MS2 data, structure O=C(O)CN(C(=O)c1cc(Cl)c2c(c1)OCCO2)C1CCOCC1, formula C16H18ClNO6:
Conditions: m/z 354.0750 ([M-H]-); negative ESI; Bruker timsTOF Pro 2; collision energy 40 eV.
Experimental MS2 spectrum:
190.0542 43
196.9888 100
211.0135 44
225.0311 41
280.0385 32
282.0547 26
